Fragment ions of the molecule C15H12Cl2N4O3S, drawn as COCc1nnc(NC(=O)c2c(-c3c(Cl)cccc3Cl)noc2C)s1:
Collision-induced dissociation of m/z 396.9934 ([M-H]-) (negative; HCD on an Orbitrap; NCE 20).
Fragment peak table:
• 258.0071 0.085
• 328.9601 0.069
• 361.0163 0.328 = C15H10ClN4O3S-
• 396.9931 1.000 = C15H11Cl2N4O3S-
